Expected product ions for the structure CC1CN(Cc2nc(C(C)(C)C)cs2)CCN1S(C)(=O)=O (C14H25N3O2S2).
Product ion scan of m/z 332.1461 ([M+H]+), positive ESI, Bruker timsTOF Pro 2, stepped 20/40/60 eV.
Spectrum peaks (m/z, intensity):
332.147,999 191.085,911 154.069,454 111.092,123 113.042,90 99.027,75 97.076,60 84.081,44 70.066,35 113.107,33 93.070,26 139.045,23
Ion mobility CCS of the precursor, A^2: 172.2
